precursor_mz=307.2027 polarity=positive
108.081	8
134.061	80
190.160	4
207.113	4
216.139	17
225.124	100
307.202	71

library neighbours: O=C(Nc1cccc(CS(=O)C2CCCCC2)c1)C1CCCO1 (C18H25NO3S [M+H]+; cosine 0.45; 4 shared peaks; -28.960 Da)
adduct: [M+H]+
neutral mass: 306.1943
candidate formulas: C17H26N2O3 (+3.5 ppm), C17H26F4 (-5.4 ppm), C17H29ClF2 (+9.3 ppm); 15 CHNOPSFCl formulas within 10 ppm
formula: C17H26N2O3
groups: amide; alcohol; aniline nitrogen; benzene ring
smiles: CN(c1ccc(C(=O)NC(CO)CO)cc1)C1CCCCC1
name: 4-[cyclohexyl(methyl)amino]-N-(1,3-dihydroxypropan-2-yl)benzamide
instrument: Bruker timsTOF Pro 2
collision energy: 20 eV
